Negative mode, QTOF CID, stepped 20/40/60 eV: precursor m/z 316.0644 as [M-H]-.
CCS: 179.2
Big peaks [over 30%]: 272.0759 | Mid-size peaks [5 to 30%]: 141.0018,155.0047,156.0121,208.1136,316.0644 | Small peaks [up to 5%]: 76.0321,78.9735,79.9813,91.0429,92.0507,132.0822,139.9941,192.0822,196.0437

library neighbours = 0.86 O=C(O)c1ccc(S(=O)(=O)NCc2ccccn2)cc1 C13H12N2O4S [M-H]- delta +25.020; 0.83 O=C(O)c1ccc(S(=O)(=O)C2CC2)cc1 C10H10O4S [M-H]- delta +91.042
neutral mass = 317.0722
formula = C16H15NO4S
fragments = 272.0759 C15H14NO2S-; 155.0047 C6H5NO2S-; 141.0018 C6H5O2S-
groups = carboxylic acid; sulfonamide; benzene ring
smiles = C1(CNS(=O)(=O)c2ccc(C(=O)O)cc2)Cc2ccccc21
